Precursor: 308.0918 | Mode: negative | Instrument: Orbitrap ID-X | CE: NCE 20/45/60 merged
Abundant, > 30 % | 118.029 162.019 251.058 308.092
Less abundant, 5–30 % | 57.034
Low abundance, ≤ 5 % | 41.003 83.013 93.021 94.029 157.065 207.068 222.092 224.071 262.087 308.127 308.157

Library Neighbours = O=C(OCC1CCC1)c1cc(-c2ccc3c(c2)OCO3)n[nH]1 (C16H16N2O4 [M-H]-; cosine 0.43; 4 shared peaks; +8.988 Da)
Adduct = [M-H]-
Candidate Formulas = C13H15F4NO3 (+0.9 ppm), C13H24ClNOS2 (+0.9 ppm), C6H15F4N7OS (-1.3 ppm), C11H12FN7O3 (+1.7 ppm), C18H15NO4 (-3.3 ppm); 26 CHNOPSFCl formulas within 5 ppm
Formula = C18H15NO4
Precursor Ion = C18H14NO4-
Groups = ketone; benzene ring; pyridine
Smiles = CC(=O)CC(c1ccccc1)c1c(O)c2ncccc2oc1=O
